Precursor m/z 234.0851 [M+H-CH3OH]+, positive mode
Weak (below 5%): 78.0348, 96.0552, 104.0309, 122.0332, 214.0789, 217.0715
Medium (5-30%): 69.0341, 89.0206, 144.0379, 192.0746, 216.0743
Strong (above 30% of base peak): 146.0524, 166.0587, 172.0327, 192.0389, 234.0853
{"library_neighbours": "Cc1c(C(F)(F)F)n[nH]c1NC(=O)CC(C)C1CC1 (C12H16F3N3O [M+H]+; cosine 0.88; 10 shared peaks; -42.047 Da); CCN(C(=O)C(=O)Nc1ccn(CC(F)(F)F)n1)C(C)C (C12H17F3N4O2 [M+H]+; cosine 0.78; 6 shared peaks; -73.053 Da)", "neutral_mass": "265.1038", "formula": "C10H14F3N3O2", "fragments": "192.0389 C6H5F3N3O+; 166.0587 C5H7F3N3+; 146.0524 C5H6F2N3+", "groups": "amide, methoxy, pyrazole, trifluoromethyl", "smiles": "CCC(OC)C(=O)Nc1[nH]nc(C(F)(F)F)c1C", "name": "2-methoxy-N-[4-methyl-3-(trifluoromethyl)-1H-pyrazol-5-yl]butanamide", "instrument": "Bruker timsTOF Pro 2", "collision_energy": "20/40/60 eV combined", "ccs": "143.3"}
